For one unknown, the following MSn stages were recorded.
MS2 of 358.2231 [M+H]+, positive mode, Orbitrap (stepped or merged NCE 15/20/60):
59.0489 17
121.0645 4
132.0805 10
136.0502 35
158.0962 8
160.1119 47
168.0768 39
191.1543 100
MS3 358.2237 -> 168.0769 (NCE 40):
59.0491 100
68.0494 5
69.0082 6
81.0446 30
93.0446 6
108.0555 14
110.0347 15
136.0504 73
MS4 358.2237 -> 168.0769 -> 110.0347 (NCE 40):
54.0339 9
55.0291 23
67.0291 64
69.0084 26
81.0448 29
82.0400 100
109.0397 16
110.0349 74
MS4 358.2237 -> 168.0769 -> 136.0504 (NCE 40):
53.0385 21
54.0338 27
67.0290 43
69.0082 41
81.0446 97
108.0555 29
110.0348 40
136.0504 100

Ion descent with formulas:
C19H28N5O2+ -(C12H18N2)-> C7H10N3O2+ -(C3H6O)-> C4H4N3O+
C19H28N5O2+ -(C12H18N2)-> C7H10N3O2+ -(CH4O)-> C6H6N3O+
Formula: C19H27N5O2
Smiles: COCCn1ccc(NC(=O)N(C)C2CCCN(c3ccccc3)C2)n1
